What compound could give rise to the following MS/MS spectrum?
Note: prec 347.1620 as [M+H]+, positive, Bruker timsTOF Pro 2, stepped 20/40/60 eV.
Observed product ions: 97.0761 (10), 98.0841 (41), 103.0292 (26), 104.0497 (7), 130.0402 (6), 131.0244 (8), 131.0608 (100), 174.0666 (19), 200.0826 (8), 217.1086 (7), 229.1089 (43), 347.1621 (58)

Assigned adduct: [M+H]+. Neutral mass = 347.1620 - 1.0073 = 346.1547 Da.
Considering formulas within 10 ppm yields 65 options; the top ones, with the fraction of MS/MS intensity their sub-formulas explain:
C19H18N6O +1.5 ppm, 100%
C16H19FN6O2 -1.8 ppm, 100%
C17H23N4O2P -3.3 ppm, 100%
Candidate C19H18N6O preferred (+1.5 ppm, RDBE 14); candidates such as C16H19FN6O2 achieve the same coverage only with more heteroatom kinds.
Working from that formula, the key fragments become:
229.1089 C12H13N4O+, loss of C7H6N2
217.1086 C11H13N4O+, loss of C8H6N2
200.0826 C11H10N3O+, loss of C8H9N3
174.0666 C9H8N3O+, loss of C10H11N3
131.0608 C8H7N2+, loss of C11H12N4O
131.0244 C7H3N2O+, loss of C12H16N4
103.0292 C6H3N2+, loss of C13H16N4O
98.0841 C5H10N2+, loss of C14H9N4O
97.0761 C5H9N2+, loss of C14H10N4O
Annotation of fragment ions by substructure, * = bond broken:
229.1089 *CN1CCN(C(=O)c2ccc(C#N)cn2)CC1
217.1086 *N1CCN(C(=O)c2ccc(C#N)cn2)CC1
200.0826 *CCN(CC*)C(=O)c1ccc(C#N)cn1
131.0608 *Cc1nc2ccccc2[nH]1
ID: N#Cc1ccc(C(=O)N2CCN(Cc3nc4ccccc4[nH]3)CC2)nc1  FORMULA: C19H18N6O
